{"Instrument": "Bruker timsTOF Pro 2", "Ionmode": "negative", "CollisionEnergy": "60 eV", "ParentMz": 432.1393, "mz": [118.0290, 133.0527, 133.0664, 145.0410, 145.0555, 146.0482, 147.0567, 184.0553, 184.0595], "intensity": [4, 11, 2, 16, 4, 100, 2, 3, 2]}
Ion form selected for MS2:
[M+HCOO]-
What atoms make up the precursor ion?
C21H20F2N3O5-
Deduce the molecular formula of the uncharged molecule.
C20H19F2N3O3
Q: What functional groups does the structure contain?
lactam, aniline nitrogen, benzene ring
Chemical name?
5-({1-[4-(difluoromethoxy)phenyl]-2-oxopiperidin-3-yl}amino)-2,3-dihydro-1H-indol-2-one
Assigned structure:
O=C1Cc2cc(NC3CCCN(c4ccc(OC(F)F)cc4)C3=O)ccc2N1
